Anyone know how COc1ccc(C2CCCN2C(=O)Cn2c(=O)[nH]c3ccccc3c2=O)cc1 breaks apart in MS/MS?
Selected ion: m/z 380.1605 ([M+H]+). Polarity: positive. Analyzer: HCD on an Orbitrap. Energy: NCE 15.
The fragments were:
Tall, > 30 %: 70.065 178.123 203.045 | Medium, 5–30 %: 161.096 163.050 380.161
